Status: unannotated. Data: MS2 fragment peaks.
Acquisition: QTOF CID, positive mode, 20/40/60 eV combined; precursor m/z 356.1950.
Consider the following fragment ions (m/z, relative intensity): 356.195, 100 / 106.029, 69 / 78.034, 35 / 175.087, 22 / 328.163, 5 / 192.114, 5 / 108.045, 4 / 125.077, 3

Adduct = [M+H]+
Neutral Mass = 355.1871
Fragments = 328.163 C16H21F3N3O+; 192.114 C10H14N3O+; 175.087 C10H11N2O+; 106.029 C6H4NO+; 78.034 C5H4N+
Neutral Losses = C2H4 (ethylene) to 328.163
Formula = C18H24F3N3O
Rdbe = 7
Smiles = O=C(c1cccnc1)N1CCC(NCC2CCC(C(F)(F)F)CC2)C1
